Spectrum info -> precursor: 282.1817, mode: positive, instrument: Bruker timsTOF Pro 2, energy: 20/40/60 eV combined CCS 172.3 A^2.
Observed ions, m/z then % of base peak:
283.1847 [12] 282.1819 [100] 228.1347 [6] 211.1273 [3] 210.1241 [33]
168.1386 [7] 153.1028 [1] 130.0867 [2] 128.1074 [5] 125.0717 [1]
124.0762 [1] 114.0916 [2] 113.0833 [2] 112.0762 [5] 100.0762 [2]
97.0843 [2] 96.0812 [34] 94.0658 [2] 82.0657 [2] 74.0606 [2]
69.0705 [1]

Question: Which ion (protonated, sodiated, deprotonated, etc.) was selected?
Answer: [M+H]+
Question: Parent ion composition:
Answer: C14H24N3O3+
Question: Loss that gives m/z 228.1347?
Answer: C4H6
Question: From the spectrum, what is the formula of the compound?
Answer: C14H23N3O3
Question: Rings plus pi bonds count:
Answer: 5
Question: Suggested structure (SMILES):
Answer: Cn1cc(OC2CN(CCOC3CCC3)CC2O)cn1
